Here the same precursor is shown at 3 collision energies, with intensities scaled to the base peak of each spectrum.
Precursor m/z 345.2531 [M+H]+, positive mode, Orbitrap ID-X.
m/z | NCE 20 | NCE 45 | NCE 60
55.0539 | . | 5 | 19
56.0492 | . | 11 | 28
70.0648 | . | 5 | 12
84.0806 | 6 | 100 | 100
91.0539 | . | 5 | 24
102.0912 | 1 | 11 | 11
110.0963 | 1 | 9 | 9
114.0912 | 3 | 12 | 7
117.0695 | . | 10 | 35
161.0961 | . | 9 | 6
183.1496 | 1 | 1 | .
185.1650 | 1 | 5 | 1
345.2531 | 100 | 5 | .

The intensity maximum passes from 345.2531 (C21H33N2O2+) at low energy to 84.0806 (C5H10N+) at high energy.
Question: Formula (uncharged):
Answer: C21H32N2O2
Question: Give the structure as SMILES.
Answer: COC1CCN(C2CCN(C(=O)CCCCc3ccccc3)CC2)C1
